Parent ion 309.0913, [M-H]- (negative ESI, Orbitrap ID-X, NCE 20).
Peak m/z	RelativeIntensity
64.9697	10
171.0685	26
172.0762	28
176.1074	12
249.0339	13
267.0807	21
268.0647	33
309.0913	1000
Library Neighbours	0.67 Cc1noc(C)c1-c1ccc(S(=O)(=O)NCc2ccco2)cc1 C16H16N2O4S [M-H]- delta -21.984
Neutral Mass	310.0987
Formula	C14H18N2O4S
Smiles	COCCNS(=O)(=O)c1ccc(-c2c(C)noc2C)cc1
Name	4-(3,5-DIMETHYL-1,2-OXAZOL-4-YL)-N-(2-METHOXYETHYL)BENZENE-1-SULFONAMIDE
